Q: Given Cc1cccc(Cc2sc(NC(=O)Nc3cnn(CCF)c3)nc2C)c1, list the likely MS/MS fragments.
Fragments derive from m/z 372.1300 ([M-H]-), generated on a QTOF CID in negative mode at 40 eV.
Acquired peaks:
69.987:3 112.010:100 142.066:6 183.092:5 190.069:11 217.081:28
Collision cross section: 225.8
